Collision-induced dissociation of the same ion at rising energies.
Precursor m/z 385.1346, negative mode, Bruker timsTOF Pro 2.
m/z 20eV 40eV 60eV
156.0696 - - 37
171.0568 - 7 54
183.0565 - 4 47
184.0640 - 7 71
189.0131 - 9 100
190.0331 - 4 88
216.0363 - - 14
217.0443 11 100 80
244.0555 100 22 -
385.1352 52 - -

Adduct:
[M-H]-
Elemental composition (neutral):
C19H22N4O3S
Structure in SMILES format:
CC(NC(=O)Nc1nc(-c2ccc3c(c2)CCC(=O)N3)cs1)C1CCOC1
